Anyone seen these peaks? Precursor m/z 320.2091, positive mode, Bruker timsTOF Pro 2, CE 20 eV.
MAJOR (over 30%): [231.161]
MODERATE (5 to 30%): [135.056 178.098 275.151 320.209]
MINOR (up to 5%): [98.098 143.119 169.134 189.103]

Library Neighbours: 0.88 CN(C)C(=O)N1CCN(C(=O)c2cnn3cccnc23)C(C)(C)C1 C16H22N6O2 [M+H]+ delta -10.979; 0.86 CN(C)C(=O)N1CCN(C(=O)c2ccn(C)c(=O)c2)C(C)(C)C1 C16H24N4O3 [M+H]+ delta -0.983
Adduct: [M+H]+
Neutral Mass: 319.2008
Formula: C16H25N5O2
Fragments: 275.151 C14H19N4O2+; 231.161 C13H19N4+; 178.098 C9H12N3O+
Neutral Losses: C2H7N (dimethylamine or ethylamine) to 275.151
Smiles: CN(C)C(=O)N1CCN(C(=O)c2cc(C3CC3)[nH]n2)C(C)(C)C1
